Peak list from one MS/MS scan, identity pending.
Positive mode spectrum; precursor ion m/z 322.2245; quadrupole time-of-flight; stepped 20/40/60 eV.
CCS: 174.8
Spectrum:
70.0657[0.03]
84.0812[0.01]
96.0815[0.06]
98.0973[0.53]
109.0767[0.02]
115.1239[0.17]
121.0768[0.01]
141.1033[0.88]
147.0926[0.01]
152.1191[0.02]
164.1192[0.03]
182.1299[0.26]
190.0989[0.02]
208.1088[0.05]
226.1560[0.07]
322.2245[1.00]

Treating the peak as [M+H]+ leaves a neutral of 322.2245 - 1.0073 = 321.2172 Da.
Entry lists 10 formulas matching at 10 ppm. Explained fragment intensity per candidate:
C16H27N5O2 +2.3 ppm, 100%
C11H28ClN9 +5.0 ppm, 84%
C11H25F2N9 -8.9 ppm, 92%
C14H26F3N5 +9.9 ppm, 98%
Equal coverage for C16H27N5O2 and C14H26F3N5 in the MS/MS; the formula we report is C16H27N5O2 (+2.3 ppm, RDBE 6).
Fragment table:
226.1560 C11H20N3O2+, loss of C5H8N2
182.1299 C9H16N3O+, loss of C7H12N2O
141.1033 C7H13N2O+, loss of C9H15N3O
115.1239 C6H15N2+, loss of C10H13N3O2
98.0973 C6H12N+, loss of C10H16N4O2
Bond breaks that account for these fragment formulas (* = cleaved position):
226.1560 *C1OCCC1NC(=O)NCC1CCCN1C
182.1299 *NC1CCOC1c1cnn(C)c1C
141.1033 *C(=O)NCC1CCCN1C
115.1239 *NCC1CCCN1C
Verdict: Cc1c(C2OCCC2NC(=O)NCC2CCCN2C)cnn1C (formula C16H27N5O2).
